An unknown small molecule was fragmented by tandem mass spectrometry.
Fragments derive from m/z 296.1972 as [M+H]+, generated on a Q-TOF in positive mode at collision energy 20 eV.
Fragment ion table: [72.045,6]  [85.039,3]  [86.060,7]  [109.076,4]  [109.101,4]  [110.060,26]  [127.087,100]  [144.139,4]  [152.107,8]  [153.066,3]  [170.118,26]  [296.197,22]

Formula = C15H25N3O3
Smiles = CCc1noc(C)c1NC(=O)NCCCC1CCCCO1
